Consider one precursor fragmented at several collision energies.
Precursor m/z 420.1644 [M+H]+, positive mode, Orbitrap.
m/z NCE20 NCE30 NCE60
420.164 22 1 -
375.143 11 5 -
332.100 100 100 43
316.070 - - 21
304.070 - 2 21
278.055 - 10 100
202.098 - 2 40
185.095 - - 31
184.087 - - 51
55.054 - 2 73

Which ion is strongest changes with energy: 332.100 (C17H13F3N3O+) at the low end, 278.055 (C13H7F3N3O+) at the high end.
Assign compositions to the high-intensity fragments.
375.143 C19H18F3N4O+, 332.100 C17H13F3N3O+, 316.070 C16H9F3N3O+, 304.070 C15H9F3N3O+, 278.055 C13H7F3N3O+, 202.098 C11H12N3O+, 184.087 C11H10N3+, 55.054 C4H7+
Anyone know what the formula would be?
C20H20F3N5O2
Tentative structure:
CC(NCc1nc2ccc(Oc3cc(F)c(F)c(F)c3)nc2n1C1CCC1)C(N)=O
